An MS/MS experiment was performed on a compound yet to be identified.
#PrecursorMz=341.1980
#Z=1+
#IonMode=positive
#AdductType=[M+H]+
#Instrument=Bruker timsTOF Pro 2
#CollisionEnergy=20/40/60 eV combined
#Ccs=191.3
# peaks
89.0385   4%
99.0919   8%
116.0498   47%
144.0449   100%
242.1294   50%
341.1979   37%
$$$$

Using [M+H]+, the arithmetic 341.1980 - 1.0073 gives 340.1907 Da for M.
Elemental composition C19H24N4O2 (+2.3 ppm, RDBE 10), picked from 37 formulas within 10 ppm.
Fragment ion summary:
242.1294 C14H16N3O+, loss of C5H9NO
144.0449 C9H6NO+, loss of C10H19N3O
116.0498 C8H6N+, loss of C11H19N3O2
99.0919 C5H11N2+, loss of C14H14N2O2
Cleaved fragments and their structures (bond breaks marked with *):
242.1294 *CN1CCN(C(=O)c2cccc3cc[nH]c23)CC1
144.0449 *C(=O)c1cccc2cc[nH]c12
116.0498 *c1cccc2cc[nH]c12
99.0919 *CN1CCN(*)CC1
Verdict: N-cyclopropyl-3-[4-(1H-indole-7-carbonyl)piperazin-1-yl]propanamide, formula C19H24N4O2, SMILES O=C(CCN1CCN(C(=O)c2cccc3cc[nH]c23)CC1)NC1CC1.
